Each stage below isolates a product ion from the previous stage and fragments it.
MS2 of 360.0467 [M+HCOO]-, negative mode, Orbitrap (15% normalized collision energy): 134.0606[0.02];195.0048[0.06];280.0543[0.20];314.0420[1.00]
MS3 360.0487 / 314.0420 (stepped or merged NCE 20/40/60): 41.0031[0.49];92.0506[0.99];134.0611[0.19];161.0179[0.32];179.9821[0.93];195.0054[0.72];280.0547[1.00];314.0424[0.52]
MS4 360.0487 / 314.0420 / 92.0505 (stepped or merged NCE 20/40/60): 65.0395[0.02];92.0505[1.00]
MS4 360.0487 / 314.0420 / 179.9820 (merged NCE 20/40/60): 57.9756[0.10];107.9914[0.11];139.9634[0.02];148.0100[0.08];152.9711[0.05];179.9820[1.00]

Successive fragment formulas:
C16H14N3O3S2-, minus CH2O2 gives C15H12N3OS2-, minus C9H6N2OS2 gives C6H6N-
C16H14N3O3S2-, minus CH2O2 gives C15H12N3OS2-, minus C8H8NO gives C7H4N2S2-
Formula	C15H13N3OS2
Smiles	O=C(CSCc1ccc2nsnc2c1)Nc1ccccc1
